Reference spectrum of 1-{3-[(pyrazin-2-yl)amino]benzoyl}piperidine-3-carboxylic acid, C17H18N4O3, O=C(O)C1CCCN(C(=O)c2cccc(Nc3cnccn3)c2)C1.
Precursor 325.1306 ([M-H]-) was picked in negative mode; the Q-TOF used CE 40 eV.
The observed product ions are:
94.040	15
143.061	3
168.056	21
169.065	6
170.072	81
213.078	7
225.078	39
228.114	3
254.130	7
279.125	7
281.140	100
